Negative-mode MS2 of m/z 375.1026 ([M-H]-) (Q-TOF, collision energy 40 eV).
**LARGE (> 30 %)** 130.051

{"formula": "C18H20N2O5S", "fragments": "130.051 C5H8NO3-", "rdbe": "10", "smiles": "CCOc1ccc(-c2nc(CC(=O)N3CCOC(C(=O)O)C3)cs2)cc1"}
